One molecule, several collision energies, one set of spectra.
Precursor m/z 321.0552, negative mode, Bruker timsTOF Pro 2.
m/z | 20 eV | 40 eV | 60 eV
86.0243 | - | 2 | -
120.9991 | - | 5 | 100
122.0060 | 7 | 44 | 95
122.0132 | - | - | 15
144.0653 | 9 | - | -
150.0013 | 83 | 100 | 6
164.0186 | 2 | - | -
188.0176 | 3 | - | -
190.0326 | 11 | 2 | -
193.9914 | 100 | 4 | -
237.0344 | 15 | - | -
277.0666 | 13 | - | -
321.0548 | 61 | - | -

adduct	[M-H]-
formula	C14H14N2O5S
smiles	O=C(O)CC1CN(C(=O)c2ncoc2-c2cccs2)CCO1
